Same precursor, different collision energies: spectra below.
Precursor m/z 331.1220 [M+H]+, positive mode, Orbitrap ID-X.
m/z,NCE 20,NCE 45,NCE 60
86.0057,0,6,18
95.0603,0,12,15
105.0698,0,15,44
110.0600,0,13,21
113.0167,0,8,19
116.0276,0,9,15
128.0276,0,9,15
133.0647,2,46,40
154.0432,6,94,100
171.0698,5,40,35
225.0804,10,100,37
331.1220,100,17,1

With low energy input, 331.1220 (C16H19N4O2S+) is the prominent product ion; with high energy input, 154.0432 (C6H8N3S+) is.
1. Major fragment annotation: 225.0804 C9H13N4OS+, 171.0698 C6H11N4S+, 154.0432 C6H8N3S+, 133.0647 C9H9O+, 128.0276 C4H6N3S+, 116.0276 C3H6N3S+, 113.0167 C4H5N2S+, 110.0600 C6H8NO+
2. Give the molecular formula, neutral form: C16H18N4O2S
3. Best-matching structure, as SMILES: c1cccc2c1CCC(C(=O)NC1CN(c3nnc(C)s3)C1)O2
